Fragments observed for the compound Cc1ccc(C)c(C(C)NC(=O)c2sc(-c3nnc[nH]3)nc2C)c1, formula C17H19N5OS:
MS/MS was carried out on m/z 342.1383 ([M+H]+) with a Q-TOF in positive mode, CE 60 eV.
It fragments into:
STRONG (>30%): [112.0225, 167.0392]
MEDIUM (5-30%): [70.9965, 72.0040, 85.0117, 91.0555, 93.0462, 95.0363, 105.0707, 125.0179, 131.0860, 133.1021, 137.0177, 139.0330, 165.0237, 193.0186, 210.0445]
WEAK (<5%): [100.0096, 115.0553, 117.0714]
